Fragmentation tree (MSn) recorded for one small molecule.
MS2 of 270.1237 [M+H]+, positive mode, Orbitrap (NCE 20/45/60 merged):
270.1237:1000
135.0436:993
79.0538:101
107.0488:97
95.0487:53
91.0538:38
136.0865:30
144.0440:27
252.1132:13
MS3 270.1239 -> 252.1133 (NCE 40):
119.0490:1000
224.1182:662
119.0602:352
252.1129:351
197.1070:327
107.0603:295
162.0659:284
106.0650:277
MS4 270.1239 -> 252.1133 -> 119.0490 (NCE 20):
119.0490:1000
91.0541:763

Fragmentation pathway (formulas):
C15H16N3O2+ -(H2O)-> C15H14N3O+ -(C7H7N3)-> C8H7O+
Anyone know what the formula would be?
C15H15N3O2
Structure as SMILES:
O=C(O)c1cccc(CNc2ncnc3c2CCC3)c1
